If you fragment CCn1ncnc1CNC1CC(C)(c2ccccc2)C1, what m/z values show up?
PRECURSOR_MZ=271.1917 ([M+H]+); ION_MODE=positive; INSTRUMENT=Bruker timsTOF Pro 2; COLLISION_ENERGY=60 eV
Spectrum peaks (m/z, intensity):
S (>30%): 91.055 [C7H7+]	105.071 [C8H9+]	115.055 [C9H7+]	117.071 [C9H9+]	129.071 [C10H9+] | M (5-30%): 70.042 [C2H4N3+]	128.063 [C10H8+]	130.078 [C10H10+]
